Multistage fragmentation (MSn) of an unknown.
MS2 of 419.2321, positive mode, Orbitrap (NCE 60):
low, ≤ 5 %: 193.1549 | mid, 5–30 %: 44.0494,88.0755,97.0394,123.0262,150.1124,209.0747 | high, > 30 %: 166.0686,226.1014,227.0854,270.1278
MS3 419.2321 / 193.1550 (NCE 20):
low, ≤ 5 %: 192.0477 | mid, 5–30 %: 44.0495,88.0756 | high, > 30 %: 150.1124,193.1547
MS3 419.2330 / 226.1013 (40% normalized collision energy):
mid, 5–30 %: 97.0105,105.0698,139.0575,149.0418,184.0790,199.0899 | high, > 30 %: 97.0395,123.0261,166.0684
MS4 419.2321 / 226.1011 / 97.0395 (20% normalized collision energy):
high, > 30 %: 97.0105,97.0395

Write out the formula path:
C18H35N4O5S+, minus C10H14N2O2S gives C8H21N2O3+
C18H35N4O5S+, minus C8H19NO4 gives C10H16N3OS+, minus C6H11NS gives C4H5N2O+
ADDUCT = [M+H]+
FORMULA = C18H34N4O5S
SMILES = O=C(CCCCC1SCC2NC(=O)NC21)NCCOCCOCCOCCN
NAME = Biotin-PEG3-Amine
